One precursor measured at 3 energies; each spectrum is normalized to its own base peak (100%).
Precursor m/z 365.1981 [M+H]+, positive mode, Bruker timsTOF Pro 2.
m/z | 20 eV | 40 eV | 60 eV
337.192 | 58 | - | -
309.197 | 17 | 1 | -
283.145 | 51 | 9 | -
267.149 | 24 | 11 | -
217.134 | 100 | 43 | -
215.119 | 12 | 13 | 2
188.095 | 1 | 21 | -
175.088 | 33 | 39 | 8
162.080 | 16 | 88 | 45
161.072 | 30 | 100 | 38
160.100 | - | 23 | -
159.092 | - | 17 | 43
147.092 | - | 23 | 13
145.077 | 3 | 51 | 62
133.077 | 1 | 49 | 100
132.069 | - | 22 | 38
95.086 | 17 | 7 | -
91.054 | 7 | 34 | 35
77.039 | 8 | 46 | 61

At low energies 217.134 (C13H17N2O+) dominates the spectrum; 133.077 (C8H9N2+) does so at high energies.
{"fragments": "337.192 C21H25N2O2+, 309.197 C20H25N2O+, 283.145 C17H19N2O2+, 267.149 C17H19N2O+, 217.134 C13H17N2O+, 215.119 C13H15N2O+, 188.095 C11H12N2O+, 175.088 C10H11N2O+", "formula": "C21H24N4O2", "smiles": "C#CCCC1(CCC(=O)Nc2ccc3c(c2)CCC(=O)N3CC2CC2)N=N1"}
